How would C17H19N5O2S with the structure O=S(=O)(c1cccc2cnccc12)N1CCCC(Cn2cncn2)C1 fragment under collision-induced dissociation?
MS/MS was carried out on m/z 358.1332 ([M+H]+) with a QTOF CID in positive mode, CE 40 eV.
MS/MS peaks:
# Peak m/z,norm. int.
235.054,0.145
192.012,0.412
156.056,0.154
146.060,0.338
144.045,0.152
130.065,0.182
128.050,1.000
96.081,0.222
Ion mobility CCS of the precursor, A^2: 180.4
